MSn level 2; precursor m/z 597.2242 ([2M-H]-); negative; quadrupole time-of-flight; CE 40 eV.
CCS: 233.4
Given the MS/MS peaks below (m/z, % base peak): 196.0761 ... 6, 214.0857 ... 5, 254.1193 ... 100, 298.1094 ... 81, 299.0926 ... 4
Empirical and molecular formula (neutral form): C17H17NO4
Propose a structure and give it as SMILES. c12ccccc1c(C(=O)N1CCOCC1CC(=O)O)ccc2
Proposed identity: 2-[4-(naphthalene-1-carbonyl)morpholin-3-yl]acetic acid
